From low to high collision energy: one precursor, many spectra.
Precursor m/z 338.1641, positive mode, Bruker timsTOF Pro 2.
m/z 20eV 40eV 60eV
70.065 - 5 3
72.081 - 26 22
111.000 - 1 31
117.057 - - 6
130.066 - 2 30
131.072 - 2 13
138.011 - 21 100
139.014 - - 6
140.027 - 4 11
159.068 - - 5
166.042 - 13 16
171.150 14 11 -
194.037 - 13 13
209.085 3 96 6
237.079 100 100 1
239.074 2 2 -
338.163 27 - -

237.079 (C12H14ClN2O+) is most intense at low collision energy but is overtaken by 138.011 (C7H5ClN+) at high collision energy.
ADDUCT	[M+H]+
FRAGMENTS	237.079 C12H14ClN2O+; 209.085 C11H14ClN2+; 194.037 C10H9ClNO+; 171.150 C9H19N2O+; 166.042 C9H9ClN+; 140.027 C7H7ClN+; 138.011 C7H5ClN+; 130.066 C9H8N+
FORMULA	C17H24ClN3O2
SMILES	CCN(CC)C(=O)CN(C)C1CCN(c2ccccc2Cl)C1=O
